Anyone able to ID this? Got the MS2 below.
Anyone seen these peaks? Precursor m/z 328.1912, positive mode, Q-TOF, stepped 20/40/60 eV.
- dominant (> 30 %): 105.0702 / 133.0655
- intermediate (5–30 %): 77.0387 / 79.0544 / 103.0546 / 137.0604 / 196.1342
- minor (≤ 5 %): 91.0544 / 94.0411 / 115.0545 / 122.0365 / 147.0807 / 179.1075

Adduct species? [M+H]+. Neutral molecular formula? C20H25NO3. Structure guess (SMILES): c12ccccc1C(NC(C)CCc1ccc(OC)c(O)c1)CCO2.
